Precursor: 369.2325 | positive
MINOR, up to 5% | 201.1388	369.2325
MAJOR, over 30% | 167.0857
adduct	[M+H]+
neutral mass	368.2252
formula	C26H28N2
class	Diphenylmethanes
name	cinnarizine
smiles	c1ccccc1C(c1ccccc1)N1CCN(CC=Cc2ccccc2)CC1
instrument	Orbitrap ID-X
collision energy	NCE 15%
